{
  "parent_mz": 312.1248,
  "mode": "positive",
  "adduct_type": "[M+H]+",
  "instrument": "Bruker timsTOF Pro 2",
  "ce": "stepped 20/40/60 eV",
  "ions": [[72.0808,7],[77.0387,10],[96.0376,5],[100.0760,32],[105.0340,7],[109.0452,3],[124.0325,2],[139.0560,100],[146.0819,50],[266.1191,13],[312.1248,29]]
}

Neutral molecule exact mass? 311.1169
Molecular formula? C15H18FNO5
Assign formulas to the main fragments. 266.1191 C14H17FNO3+; 146.0819 C6H12NO3+; 139.0560 C8H8FO+; 100.0760 C5H10NO+; 77.0387 C6H5+
Candidate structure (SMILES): COc1ccc(CC(=O)N2CC(C)OC(C(=O)O)C2)cc1F
